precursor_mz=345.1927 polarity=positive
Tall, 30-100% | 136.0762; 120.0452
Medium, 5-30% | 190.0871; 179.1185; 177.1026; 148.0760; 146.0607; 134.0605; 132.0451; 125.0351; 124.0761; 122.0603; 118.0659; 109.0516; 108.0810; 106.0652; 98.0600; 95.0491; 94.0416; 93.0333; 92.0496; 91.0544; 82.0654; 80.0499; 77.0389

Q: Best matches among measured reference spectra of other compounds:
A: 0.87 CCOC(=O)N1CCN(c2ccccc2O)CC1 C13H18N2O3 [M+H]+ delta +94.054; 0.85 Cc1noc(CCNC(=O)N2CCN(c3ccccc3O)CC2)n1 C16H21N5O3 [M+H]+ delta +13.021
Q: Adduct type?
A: [M+H]+
Q: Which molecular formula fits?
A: C18H24N4O3
Q: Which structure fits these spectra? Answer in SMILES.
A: CC(C)c1noc(CCC(=O)N2CCN(c3ccccc3O)CC2)n1
Q: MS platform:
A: Bruker timsTOF Pro 2
Q: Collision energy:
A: 60 eV
Q: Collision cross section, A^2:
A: 181.8
